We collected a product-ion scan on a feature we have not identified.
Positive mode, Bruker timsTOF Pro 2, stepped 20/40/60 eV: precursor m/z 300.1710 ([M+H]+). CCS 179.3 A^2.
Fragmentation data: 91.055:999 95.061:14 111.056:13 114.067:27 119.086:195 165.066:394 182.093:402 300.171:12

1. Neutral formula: C17H21N3O2
2. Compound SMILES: CCC(NC(=O)CCc1nnc(C2CC2)o1)c1ccccc1
3. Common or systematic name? 3-(5-cyclopropyl-1,3,4-oxadiazol-2-yl)-N-(1-phenylpropyl)propanamide
